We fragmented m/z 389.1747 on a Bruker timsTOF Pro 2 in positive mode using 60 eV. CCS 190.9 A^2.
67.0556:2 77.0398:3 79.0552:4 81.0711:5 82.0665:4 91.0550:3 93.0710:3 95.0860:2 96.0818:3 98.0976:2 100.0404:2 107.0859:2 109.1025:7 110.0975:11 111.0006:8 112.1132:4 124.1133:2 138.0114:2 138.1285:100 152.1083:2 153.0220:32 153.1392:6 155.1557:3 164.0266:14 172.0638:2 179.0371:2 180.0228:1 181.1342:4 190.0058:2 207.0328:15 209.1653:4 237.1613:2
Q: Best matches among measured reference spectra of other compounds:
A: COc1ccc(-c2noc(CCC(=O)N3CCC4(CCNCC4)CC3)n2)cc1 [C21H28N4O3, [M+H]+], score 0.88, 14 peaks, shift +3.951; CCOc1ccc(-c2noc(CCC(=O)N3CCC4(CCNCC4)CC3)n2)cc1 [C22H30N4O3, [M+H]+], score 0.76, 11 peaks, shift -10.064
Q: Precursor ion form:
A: [M+H]+
Q: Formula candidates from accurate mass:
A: C12H23F3N6O5 (-2.0 ppm), C20H25ClN4O2 (+2.1 ppm), C14H30Cl2N4O4 (+7.8 ppm), C14H30ClFN4O3S (-9.5 ppm); 107 CHNOPSFCl formulas within 10 ppm
Q: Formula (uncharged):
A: C20H25ClN4O2
Q: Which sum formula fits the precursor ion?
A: C20H26ClN4O2+
Q: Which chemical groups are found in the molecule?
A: amide; secondary amine; benzene ring; piperidine; aryl chloride
Q: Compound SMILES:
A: O=C(CCc1nc(-c2ccc(Cl)cc2)no1)N1CCC2(CCNCC2)CC1
